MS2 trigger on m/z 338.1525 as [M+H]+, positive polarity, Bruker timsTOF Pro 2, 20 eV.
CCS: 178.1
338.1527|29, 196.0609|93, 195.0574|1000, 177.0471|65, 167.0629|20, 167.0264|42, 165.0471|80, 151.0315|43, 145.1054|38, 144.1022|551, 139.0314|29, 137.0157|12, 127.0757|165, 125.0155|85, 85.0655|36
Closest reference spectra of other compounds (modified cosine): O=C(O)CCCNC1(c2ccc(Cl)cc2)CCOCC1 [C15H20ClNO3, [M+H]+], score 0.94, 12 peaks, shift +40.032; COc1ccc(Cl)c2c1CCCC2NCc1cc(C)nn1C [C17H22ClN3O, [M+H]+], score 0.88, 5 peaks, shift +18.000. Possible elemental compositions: C18H24ClNO3 (+2.2 ppm), C10H22F3N3O6 (-2.5 ppm), C11H23N5O5S (+9.6 ppm); 49 CHNOPSFCl formulas within 10 ppm. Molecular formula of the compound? C18H24ClNO3. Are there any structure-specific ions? 125.0155 = chlorobenzyl. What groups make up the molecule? ester, methoxy, secondary amine, benzene ring, aryl chloride. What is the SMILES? c1cc(C2(NCC3(CC(=O)OC)CC3)CCOCC2)ccc1Cl.
